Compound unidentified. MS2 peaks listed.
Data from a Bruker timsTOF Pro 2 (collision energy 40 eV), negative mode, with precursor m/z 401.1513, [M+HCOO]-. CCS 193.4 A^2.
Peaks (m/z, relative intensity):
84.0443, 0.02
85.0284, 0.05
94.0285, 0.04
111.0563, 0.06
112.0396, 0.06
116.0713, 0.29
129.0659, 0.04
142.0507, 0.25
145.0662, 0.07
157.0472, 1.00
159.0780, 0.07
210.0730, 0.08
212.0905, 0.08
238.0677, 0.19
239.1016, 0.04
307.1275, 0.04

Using [M+HCOO]-, the arithmetic 401.1513 - 44.9982 gives 356.1531 Da for M.
Elemental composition C17H22F2N2O4 (-4.7 ppm, RDBE 7), picked from 69 formulas within 10 ppm.
The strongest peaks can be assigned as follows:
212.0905 C11H12F2NO-, loss of C7H11NO5
159.0780 C6H11N2O3-, loss of C12H12F2O3
157.0472 C8H7F2O-, loss of C10H16N2O5
142.0507 C6H8NO3-, loss of C12H15F2NO3
116.0713 C5H10NO2-, loss of C13H13F2NO4
Answer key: 1-[6-(difluoromethoxy)-1,2,3,4-tetrahydronaphthalen-1-yl]-3-{[3-(hydroxymethyl)oxetan-3-yl]methyl}urea (C17H22F2N2O4); SMILES C(O)C1(CNC(=O)NC2CCCc3cc(OC(F)F)ccc32)COC1
